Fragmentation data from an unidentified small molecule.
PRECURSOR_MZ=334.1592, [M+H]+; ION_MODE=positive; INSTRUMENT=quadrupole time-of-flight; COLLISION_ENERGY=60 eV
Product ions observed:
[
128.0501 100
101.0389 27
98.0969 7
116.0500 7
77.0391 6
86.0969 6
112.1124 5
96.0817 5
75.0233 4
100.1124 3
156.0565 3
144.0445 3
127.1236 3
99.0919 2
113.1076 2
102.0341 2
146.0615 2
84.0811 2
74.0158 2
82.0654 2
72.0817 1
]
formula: C17H23N3O2S
smiles: CCN(CC)C1CCN(S(=O)(=O)c2cccc3cnccc23)C1
